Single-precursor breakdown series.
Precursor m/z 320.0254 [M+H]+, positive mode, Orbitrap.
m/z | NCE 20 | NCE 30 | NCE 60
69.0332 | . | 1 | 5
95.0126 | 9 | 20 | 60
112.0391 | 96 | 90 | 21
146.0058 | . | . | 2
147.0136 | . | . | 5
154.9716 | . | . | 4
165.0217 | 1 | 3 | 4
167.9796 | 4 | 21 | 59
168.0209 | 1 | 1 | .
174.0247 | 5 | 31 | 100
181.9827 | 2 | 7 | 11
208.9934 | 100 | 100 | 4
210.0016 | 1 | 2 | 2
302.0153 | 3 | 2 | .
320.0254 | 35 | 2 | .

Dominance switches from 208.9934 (C9H6ClN2S+) to 174.0247 (C9H6N2S+) across the collision energy range.
Dominant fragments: 208.9934 C9H6ClN2S+, 174.0247 C9H6N2S+, 112.0391 C5H6NO2+, 95.0126 C5H3O2+
Which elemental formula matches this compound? C14H10ClN3O2S
SMILES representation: O=C(NNc1nc(-c2ccc(Cl)cc2)cs1)c1ccco1
